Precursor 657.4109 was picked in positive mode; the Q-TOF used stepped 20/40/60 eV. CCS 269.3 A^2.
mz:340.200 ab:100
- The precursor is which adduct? [2M+Na]+
- Formula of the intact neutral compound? C18H27N3O2
- Give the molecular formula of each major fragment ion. 340.200 C18H27N3NaO2+
